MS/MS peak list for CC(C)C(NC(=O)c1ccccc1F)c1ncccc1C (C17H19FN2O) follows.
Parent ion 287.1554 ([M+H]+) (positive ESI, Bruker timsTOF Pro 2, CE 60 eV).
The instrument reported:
118.0659, 100 | 107.0735, 64 <C7H9N+>
106.0657, 48 | 132.0815, 46
95.0297, 31 <C6H4F+> | 123.0249, 25 <C7H4FO+>
92.0498, 21 <C6H6N+> | 79.0549, 16
148.1128, 15 | 117.0578, 14
77.0392, 13 | 75.0233, 8 <C6H3+>
120.0816, 8 | 91.0547, 6 <C7H7+>
94.0650, 4 <C6H8N+> | 121.0770, 4
CCS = 165.4
